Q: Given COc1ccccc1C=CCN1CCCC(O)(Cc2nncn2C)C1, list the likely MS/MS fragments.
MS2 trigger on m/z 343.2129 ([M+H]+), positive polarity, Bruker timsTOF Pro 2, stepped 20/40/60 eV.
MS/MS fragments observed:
# big peaks (over 30%)
147.0808 [C10H11O+] 91.0547 [C7H7+]
# mid-size peaks (5 to 30%)
343.2131 [C19H27N4O2+] 132.0573 [C7H6N3+] 117.0703 [C9H9+] 115.0546 [C9H7+] 107.0495 [C7H7O+]
# small peaks (up to 5%)
131.0497 [C9H7O+] 119.0862 [C9H11+] 104.0623 [C8H8+]
Ion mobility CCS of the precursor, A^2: 187.0
